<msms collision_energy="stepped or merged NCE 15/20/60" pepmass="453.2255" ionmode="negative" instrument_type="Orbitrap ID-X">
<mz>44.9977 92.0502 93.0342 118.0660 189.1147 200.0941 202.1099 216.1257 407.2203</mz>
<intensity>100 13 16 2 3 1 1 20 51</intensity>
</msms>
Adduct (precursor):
[M+HCOO]-
Parent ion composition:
C23H29N6O4-
Formula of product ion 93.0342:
C6H5O-
Deduce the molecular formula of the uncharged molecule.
C22H28N6O2
Candidate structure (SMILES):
CCCc1cc(N2CCN(C(=O)C(C)Oc3ccccc3)CC2)nc2nnc(C)n12
Name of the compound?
1-(4-{3-METHYL-5-PROPYL-[1,2,4]TRIAZOLO[4,3-A]PYRIMIDIN-7-YL}PIPERAZIN-1-YL)-2-PHENOXYPROPAN-1-ONE
